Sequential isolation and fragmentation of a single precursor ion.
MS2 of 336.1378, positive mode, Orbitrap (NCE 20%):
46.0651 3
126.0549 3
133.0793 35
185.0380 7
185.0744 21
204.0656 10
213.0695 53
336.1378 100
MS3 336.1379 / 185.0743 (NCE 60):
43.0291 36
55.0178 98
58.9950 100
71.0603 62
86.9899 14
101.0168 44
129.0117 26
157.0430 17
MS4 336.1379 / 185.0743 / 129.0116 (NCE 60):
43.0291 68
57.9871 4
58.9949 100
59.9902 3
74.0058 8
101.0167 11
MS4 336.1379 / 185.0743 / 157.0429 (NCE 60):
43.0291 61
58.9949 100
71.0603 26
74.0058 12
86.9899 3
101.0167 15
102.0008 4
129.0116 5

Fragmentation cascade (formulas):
C16H22N3O3S+, minus C8H9NO2 gives C8H13N2OS+, minus C4H8 gives C4H5N2OS+
C16H22N3O3S+, minus C8H9NO2 gives C8H13N2OS+, minus C2H4 gives C6H9N2OS+
Question: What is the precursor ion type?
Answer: [M+H]+
Question: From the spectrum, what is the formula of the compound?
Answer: C16H21N3O3S
Question: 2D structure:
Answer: CCN=C1SC(C(=O)Nc2ccccc2OC)CC(=O)N1CC
Question: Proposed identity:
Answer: 3-ethyl-2-(ethylimino)-N-(2-methoxyphenyl)-4-oxo-1,3-thiazinane-6-carboxamide
